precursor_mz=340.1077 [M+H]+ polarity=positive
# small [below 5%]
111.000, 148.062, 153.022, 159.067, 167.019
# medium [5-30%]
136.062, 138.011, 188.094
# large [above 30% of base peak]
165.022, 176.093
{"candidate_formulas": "C16H14ClN7 (+1.5 ppm), C12H19ClFN3O5 (+2.1 ppm), C15H18ClN3O4 (+5.4 ppm), C13H20ClF2N3OS (+6.1 ppm); 72 CHNOPSFCl formulas within 10 ppm", "formula": "C16H14ClN7", "rdbe": "13", "smiles": "Clc1ccc2[nH]c(CNc3ncnc4c3ncn4C3CC3)nc2c1", "name": "N-[(5-chloro-1H-1,3-benzodiazol-2-yl)methyl]-9-cyclopropyl-9H-purin-6-amine", "instrument": "Bruker timsTOF Pro 2", "collision_energy": "40 eV", "ccs": "182.6"}
